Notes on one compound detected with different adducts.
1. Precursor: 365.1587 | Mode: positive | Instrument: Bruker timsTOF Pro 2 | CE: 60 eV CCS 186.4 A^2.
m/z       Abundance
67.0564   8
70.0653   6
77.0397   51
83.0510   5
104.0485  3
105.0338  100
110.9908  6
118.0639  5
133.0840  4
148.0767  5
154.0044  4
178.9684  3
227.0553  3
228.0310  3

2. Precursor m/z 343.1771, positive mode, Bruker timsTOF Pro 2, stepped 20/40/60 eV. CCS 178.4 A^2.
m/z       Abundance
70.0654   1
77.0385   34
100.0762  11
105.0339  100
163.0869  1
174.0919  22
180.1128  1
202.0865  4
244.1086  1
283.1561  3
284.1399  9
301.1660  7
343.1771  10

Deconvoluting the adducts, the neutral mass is 342.1695 from 365.1587 as [M+Na]+, 342.1698 from 343.1771 as [M+H]+.
{"formula": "C18H22N4O3", "fragments": "from the [M+H]+ precursor, 284.1399 C16H18N3O2+; 174.0919 C11H12NO+; 105.0339 C7H5O+; 100.0762 C5H10NO+; 77.0385 C6H5+", "smiles": "CC(=O)NC(C)(C)c1noc(C2CCCN2C(=O)c2ccccc2)n1"}
